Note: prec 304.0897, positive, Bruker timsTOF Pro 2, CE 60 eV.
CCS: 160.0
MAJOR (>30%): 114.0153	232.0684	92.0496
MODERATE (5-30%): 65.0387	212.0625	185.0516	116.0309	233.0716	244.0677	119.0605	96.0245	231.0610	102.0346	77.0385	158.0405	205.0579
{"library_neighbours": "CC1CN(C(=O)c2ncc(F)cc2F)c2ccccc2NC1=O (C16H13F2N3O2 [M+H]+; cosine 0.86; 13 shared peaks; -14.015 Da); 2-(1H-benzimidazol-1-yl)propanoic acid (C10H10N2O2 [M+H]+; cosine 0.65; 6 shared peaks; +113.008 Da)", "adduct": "[M+H]+", "candidate_formulas": "C15H11F2N3O2 (+1.6 ppm), C20H14ClN (+3.1 ppm), C7H15F2N5O4S (+3.8 ppm), C13H16F2NO3P (-3.8 ppm), C15H14FN3OS (-5.7 ppm); 49 CHNOPSFCl formulas within 10 ppm", "formula": "C15H11F2N3O2", "fragments": "244.0677 C13H8F2N3+; 232.0684 C12H8F2N3+; 212.0625 C9H8F2N3O+; 185.0516 C8H7F2N2O+; 119.0605 C7H7N2+; 116.0309 C5H4F2N+; 114.0153 C5H2F2N+; 92.0496 C6H6N+", "groups": "amide; lactam; benzene ring; pyridine; aryl fluoride", "smiles": "O=C1CCN(C(=O)c2ncc(F)cc2F)c2ccccc2N1"}
